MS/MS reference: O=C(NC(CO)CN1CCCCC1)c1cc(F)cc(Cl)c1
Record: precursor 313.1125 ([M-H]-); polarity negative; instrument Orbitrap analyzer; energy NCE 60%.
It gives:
strong (>30%): 41.9981
medium (5-30%): 198.0123 128.9907 98.0242 70.0293 53.0028
